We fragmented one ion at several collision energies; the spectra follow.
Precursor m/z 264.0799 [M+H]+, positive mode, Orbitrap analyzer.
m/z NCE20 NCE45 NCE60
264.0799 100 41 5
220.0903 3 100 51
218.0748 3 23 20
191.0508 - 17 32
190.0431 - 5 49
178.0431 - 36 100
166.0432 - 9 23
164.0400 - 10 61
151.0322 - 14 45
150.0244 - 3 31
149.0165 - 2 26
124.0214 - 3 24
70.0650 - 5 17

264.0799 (C12H14N3O2S+) dominates at low energy and 178.0431 (C8H8N3S+) at high energy.
formula	C12H13N3O2S
smiles	Cc1cc2c(N3CCCC3C(=O)O)ncnc2s1
